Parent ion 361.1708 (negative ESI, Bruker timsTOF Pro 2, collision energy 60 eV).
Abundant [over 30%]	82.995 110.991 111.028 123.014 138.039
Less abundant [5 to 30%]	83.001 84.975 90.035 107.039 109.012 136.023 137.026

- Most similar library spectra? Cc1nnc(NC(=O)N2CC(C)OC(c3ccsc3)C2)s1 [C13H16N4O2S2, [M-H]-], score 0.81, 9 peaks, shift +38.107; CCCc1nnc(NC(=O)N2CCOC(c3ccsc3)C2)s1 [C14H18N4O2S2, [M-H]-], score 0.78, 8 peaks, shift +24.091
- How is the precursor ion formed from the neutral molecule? [M-H]-
- Which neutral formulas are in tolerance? C10H28ClFN8OS (+0.4 ppm), C18H26N4O2S (+1.2 ppm), C15H27FN4O3S (-2.0 ppm), C23H23FN2O (-3.8 ppm), C17H31Cl2F3 (+7.1 ppm); 62 CHNOPSFCl formulas within 10 ppm
- Predicted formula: C18H26N4O2S
- Best-matching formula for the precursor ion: C18H25N4O2S-
- Identify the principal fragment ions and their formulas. 138.039 C7H8NS-; 136.023 C7H6NS-; 123.014 C6H5NS-; 111.028 C6H7S-; 110.991 C5H3OS-; 109.012 C6H5S-; 90.035 C6H4N-; 82.995 C4H3S-
- SMILES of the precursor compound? CCC(C)n1ncc(NC(=O)N2CC(C)OC(c3ccsc3)C2)c1C
- Record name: N-[1-(butan-2-yl)-5-methyl-1H-pyrazol-4-yl]-2-methyl-6-(thiophen-3-yl)morpholine-4-carboxamide
